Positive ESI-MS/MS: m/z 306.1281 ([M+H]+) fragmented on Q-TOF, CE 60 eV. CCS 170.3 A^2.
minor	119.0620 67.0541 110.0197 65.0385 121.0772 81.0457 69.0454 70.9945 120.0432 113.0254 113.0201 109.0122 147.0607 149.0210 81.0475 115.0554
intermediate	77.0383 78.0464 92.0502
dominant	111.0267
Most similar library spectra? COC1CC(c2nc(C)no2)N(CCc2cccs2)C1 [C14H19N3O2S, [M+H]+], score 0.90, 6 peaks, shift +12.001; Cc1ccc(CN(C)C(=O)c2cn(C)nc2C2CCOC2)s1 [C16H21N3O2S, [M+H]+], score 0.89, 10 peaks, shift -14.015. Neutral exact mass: 305.1198. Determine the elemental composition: C15H19N3O2S. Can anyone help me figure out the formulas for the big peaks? 119.0620 C7H7N2+; 111.0267 C6H7S+; 92.0502 C6H6N+. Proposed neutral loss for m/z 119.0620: C8H13NO2S. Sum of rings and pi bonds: 8. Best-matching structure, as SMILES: Cc1ccc(CN(C)C(=O)c2c[nH]nc2C2CCOC2)s1. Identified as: N-methyl-N-[(5-methylthiophen-2-yl)methyl]-3-(oxolan-3-yl)-1H-pyrazole-4-carboxamide.
